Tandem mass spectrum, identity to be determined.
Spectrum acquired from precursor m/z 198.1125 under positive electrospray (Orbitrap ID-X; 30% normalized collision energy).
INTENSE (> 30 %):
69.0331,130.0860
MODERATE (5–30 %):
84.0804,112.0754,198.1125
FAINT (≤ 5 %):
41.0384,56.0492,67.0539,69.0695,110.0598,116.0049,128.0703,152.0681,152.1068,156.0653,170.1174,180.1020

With [M+H]+ as the ion type, we get M = 198.1125 - 1.0073 = 197.1052.
Candidates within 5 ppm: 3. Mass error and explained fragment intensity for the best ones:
C10H15NO3 +0.2 ppm, 99%
C8H17F2NS +1.3 ppm, 7%
C5H16ClN5O +4.5 ppm, 0%
Alternative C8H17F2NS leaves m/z 130.0860 unexplained; C10H15NO3 annotates it as C6H12NO2+.
The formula C10H15NO3 best accounts for the observed fragments, at +0.2 ppm and RDBE 4.
Consistent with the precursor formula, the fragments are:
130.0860 C6H12NO2+, loss of C4H4O
128.0703 C6H10NO2+, loss of C4H6O
112.0754 C6H10NO+, loss of C4H6O2
110.0598 C6H8NO+, loss of C4H8O2
84.0804 C5H10N+, loss of C5H6O3; tetrahydropyridinium (piperidine type)
69.0331 C4H5O+, loss of C6H11NO2
67.0539 C5H7+, loss of C5H9NO3
Likely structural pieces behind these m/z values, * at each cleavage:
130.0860 *N1CCC(C(=O)O)CC1
128.0703 *N1CCC(C(=O)O)CC1
84.0804 *C1CCN(*)CC1
69.0331 *C(=O)C1CC1
Pretty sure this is N1(C(=O)C2CC2)CCC(C(=O)O)CC1 - formula checks out as C10H15NO3.
